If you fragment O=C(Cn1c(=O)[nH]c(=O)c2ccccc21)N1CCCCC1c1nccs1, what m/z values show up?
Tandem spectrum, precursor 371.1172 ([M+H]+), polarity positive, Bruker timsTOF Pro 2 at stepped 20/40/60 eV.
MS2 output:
# Peak m/z	Int.	Ion
132.0451	100
169.0800	64	C8H13N2S+
175.0508	36	C9H7N2O2+
84.0810	33	C5H10N+
371.1178	26	C18H19N4O3S+
203.0460	25	C10H7N2O3+
86.0062	8	C3H4NS+
